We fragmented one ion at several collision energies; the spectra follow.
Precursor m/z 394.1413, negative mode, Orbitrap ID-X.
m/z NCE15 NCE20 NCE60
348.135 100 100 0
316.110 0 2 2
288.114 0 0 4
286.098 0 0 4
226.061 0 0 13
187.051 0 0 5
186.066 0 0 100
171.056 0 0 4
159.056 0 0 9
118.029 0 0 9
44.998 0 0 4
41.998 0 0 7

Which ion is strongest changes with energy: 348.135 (C20H18N3O3-) at the low end, 186.066 (C10H8N3O-) at the high end.
adduct: [M+HCOO]-
fragments: 348.135 C20H18N3O3-, 226.061 C12H8N3O2-, 186.066 C10H8N3O-
formula: C20H19N3O3
smiles: COc1ccccc1CCC(=O)Nc1cnc(-c2cccc(O)c2)nc1
